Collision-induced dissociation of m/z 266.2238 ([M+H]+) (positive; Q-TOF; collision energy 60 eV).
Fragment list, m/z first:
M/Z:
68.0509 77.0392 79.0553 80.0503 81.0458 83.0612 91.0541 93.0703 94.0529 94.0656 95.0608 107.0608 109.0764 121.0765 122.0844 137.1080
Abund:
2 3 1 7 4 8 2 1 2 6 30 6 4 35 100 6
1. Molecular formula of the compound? C15H27N3O
2. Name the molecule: [(1r,4r)-4-{[(3-tert-butyl-1H-pyrazol-4-yl)methyl]amino}cyclohexyl]methanol
3. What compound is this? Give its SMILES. CC(C)(C)c1n[nH]cc1CNC1CCC(CO)CC1
